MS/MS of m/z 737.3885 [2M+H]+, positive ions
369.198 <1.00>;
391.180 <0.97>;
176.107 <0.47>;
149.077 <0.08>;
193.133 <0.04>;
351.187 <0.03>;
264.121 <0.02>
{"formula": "C22H25FN2O2", "fragments": "193.133 C11H17N2O+, 176.107 C11H14NO+, 149.077 C10H10F+", "rdbe": "11", "groups": "amide, benzene ring, aryl fluoride", "smiles": "CC(C)C(=O)Nc1cccc(CNC(=O)C2(c3cccc(F)c3)CCC2)c1", "instrument": "Bruker timsTOF Pro 2", "collision_energy": "40 eV", "ccs": "263.4"}
